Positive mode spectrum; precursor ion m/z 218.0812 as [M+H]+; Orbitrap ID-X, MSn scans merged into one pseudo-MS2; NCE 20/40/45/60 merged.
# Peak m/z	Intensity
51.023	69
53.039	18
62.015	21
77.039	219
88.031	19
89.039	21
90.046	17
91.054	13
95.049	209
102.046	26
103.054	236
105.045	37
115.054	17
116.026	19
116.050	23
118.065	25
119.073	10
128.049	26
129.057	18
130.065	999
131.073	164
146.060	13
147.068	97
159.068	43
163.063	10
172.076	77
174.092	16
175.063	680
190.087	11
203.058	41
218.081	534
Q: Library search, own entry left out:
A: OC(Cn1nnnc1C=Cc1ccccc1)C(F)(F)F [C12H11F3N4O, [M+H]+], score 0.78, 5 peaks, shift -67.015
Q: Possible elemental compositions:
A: C12H11NO3 (+0.1 ppm), C10H13F2NS (+1.1 ppm), C7H14F3NOS (-4.1 ppm), C6H12N5O2P (+4.9 ppm); 5 CHNOPSFCl formulas within 5 ppm
Q: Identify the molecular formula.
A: C12H11NO3
Q: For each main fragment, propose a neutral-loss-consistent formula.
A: 175.063 C10H9NO2+; 130.065 C9H8N+; 77.039 C6H5+
Q: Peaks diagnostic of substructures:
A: 77.039 = phenyl
Q: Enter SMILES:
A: COc1ccc2nc(C)cc(C(=O)O)c2c1
